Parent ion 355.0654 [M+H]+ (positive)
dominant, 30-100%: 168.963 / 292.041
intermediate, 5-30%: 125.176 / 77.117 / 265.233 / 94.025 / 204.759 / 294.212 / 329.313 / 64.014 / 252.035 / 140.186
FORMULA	C15H19BrN2O3
FRAGMENTS	168.963 C7H6Br+
GROUPS	amide; alcohol; benzene ring; piperidine; aryl bromide
SMILES	Cc1cc(Br)cc(C(=O)N2CCCC(O)(CC(N)=O)C2)c1
INSTRUMENT	Bruker timsTOF Pro 2
COLLISION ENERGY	20/40/60 eV combined
CCS	165.5
